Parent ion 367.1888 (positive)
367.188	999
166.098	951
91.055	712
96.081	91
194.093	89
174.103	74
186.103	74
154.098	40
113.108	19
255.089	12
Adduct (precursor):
[M+H]+
Formulas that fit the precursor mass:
C15H30N2O6S (-2.6 ppm), C19H22N6O2 (+3.0 ppm), C23H26O4 (-4.3 ppm), C18H29F3O2S (-6.9 ppm), C13H27FN6O3S (-9.3 ppm); 59 CHNOPSFCl formulas within 10 ppm
Best-fit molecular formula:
C19H22N6O2
Assign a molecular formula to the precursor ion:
C19H23N6O2+
Give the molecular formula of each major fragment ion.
194.093 C9H12N3O2+; 186.103 C11H12N3+; 174.103 C10H12N3+; 166.098 C8H12N3O+; 91.055 C7H7+
Putative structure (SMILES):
C1CCCc2nn(CC(=O)Nc3ccnn3Cc3ccccc3)c(=O)n2C1
Instrument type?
Bruker timsTOF Pro 2
CE:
stepped 20/40/60 eV
CCS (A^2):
192.0
